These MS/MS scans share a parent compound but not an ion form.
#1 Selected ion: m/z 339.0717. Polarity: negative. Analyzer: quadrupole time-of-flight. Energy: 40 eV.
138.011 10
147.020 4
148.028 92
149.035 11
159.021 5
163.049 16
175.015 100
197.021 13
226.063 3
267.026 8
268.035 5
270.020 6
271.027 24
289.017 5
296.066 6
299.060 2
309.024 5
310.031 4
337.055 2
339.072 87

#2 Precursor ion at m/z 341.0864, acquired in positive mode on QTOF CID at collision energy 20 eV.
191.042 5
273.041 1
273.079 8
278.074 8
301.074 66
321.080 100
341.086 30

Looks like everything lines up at 340.0790 from 339.0717 as [M-H]-; 340.0791 from 341.0864 as [M+H]+ neutral.
- What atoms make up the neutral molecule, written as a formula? C14H11F3N4O3
- Fragment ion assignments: from the [M+H]+ precursor, 321.080 C14H11F2N4O3+, 301.074 C14H10FN4O3+, 273.079 C13H10FN4O2+, 191.042 C7H6F3N2O+
- Structure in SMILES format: CCn1cc(C(=O)Nc2ccc3oc(=O)[nH]c3c2)c(C(F)(F)F)n1
